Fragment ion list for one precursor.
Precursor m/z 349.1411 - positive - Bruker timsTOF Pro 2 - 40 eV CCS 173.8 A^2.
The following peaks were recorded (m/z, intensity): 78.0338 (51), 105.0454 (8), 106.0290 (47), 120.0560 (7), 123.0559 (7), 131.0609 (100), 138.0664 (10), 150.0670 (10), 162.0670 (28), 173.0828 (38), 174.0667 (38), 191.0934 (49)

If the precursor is [M+H]+, then M = 349.1411 - 1.0073 = 348.1338 Da.
formula_candidates=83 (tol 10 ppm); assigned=C18H16N6O2; error=+1.0 ppm; rdbe=14
What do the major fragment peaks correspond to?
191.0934 C9H11N4O+, loss of C9H6N2O
174.0667 C9H8N3O+, loss of C9H9N3O
173.0828 C9H9N4+, loss of C9H8N2O2
162.0670 C8H8N3O+, loss of C10H9N3O
138.0664 C6H8N3O+, loss of C12H9N3O
131.0609 C8H7N2+, loss of C10H10N4O2
120.0560 C6H6N3+, loss of C12H11N3O2
78.0338 C5H4N+, loss of C13H13N5O2
The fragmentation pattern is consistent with N#Cc1ccc(NCC(=O)NCCc2noc(-c3ccccn3)n2)cc1, formula C18H16N6O2.
